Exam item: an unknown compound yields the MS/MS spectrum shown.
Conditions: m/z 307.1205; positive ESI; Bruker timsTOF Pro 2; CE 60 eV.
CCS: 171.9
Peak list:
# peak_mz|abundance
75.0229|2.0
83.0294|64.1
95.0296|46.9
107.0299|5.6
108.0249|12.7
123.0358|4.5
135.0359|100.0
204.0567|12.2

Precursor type [M+H]+; M(neutral) = 307.1205 - 1.0073 = 306.1132 Da.
Of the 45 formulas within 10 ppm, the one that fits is C14H15FN4O3 (+1.3 ppm, RDBE 9).
Product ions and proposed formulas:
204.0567 C10H7FN3O+, loss of C4H9NO2
95.0296 C6H4F+, loss of C8H12N4O3
Which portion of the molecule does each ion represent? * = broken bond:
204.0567 *C(=O)c1nc(C)n(-c2ccc(F)cc2)n1
95.0296 *c1ccc(F)cc1
ID: Cc1nc(C(=O)N2CC(O)(CO)C2)nn1-c1ccc(F)cc1  FORMULA: C14H15FN4O3
